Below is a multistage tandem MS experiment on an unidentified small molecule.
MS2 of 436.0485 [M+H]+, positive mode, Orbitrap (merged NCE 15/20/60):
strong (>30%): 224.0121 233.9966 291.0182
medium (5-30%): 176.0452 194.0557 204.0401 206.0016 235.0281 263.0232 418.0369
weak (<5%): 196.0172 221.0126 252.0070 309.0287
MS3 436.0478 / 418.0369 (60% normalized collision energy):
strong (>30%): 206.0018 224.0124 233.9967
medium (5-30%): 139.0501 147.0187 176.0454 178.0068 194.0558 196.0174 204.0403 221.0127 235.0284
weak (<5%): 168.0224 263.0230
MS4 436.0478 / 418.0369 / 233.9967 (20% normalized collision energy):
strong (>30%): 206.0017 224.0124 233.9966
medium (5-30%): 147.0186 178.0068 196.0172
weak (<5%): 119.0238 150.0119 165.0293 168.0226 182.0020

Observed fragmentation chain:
C17H15ClN5O5S+, minus H2O gives C17H13ClN5O4S+, minus C8H9ClN2O gives C9H4N3O3S+
FORMULA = C17H14ClN5O5S
SMILES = O=C(O)CCc1nc2c(=O)[nH]c(SCC(=O)Nc3cccc(Cl)c3)nc2[nH]c1=O
